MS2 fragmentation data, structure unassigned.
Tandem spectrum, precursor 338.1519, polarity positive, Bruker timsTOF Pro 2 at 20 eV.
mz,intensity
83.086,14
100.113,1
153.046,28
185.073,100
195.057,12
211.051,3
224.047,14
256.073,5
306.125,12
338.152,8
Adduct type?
[M+H]+
Neutral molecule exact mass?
337.1438
Interpreted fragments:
185.073 C8H10FN2O2+; 153.046 C7H6FN2O+; 83.086 C6H11+
What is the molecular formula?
C16H20FN3O4
RDBE:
8
Molecular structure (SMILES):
COC(=O)Nc1cc(NC(=O)C(=O)NCC2CCCC2)ccc1F
